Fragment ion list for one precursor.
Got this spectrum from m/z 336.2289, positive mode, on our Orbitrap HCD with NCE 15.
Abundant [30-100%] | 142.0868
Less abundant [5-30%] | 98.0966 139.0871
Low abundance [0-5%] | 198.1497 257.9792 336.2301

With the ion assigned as [M+H]+, the free molecule has mass 336.2289 - 1.0073 = 335.2216.
7 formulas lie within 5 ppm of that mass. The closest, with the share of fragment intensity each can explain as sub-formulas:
C11H29N9OS +0.1 ppm, 24%
C15H30FN3O4 -1.2 ppm, 82%
C18H29N3O3 +2.2 ppm, 98%
C16H34NO4P -2.7 ppm, 82%
C16H31F2N3S +2.8 ppm, 5%
C18H29N3O3 was retained as the molecular formula: +2.2 ppm, RDBE 6, best fragment agreement.
Fragment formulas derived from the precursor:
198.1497 C11H20NO2+, loss of C7H10N2O
142.0868 C7H12NO2+, loss of C11H18N2O
139.0871 C7H11N2O+, loss of C11H19NO2
98.0966 C6H12N+, loss of C12H18N2O3
Which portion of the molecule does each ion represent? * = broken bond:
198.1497 *CC1CCN(C(=O)OC(C)(C)C)CC1
139.0871 *Oc1nc(C)nc(C)c1C
98.0966 *CC1CCN(*)CC1
The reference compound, c1(C)nc(C)c(C)c(OCC2CCN(C(=O)OC(C)(C)C)CC2)n1, has the formula C18H29N3O3.
